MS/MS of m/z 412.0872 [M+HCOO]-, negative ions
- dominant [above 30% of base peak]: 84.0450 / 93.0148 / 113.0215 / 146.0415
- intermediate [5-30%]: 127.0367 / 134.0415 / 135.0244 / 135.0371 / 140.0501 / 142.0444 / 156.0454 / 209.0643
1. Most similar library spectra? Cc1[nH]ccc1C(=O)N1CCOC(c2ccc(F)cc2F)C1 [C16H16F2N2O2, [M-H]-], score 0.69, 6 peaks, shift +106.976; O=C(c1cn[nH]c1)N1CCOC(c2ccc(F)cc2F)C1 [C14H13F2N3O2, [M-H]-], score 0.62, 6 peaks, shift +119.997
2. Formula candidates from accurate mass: C15H20F3NO2S2 (+0.7 ppm), C10H13ClF3N9O (+1.7 ppm), C12H25Cl2FNO4P (+2.1 ppm), C17H16ClF2N3O2 (-2.5 ppm); 124 CHNOPSFCl formulas within 10 ppm
3. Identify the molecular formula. C17H16ClF2N3O2
4. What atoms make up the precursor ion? C18H17ClF2N3O4-
5. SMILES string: O=C(NCc1ccc(Cl)cn1)N1CCOC(c2ccc(F)cc2F)C1
6. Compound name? N-[(5-chloropyridin-2-yl)methyl]-2-(2,4-difluorophenyl)morpholine-4-carboxamide
7. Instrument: Bruker timsTOF Pro 2
8. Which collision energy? 60 eV
9. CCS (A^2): 195.2
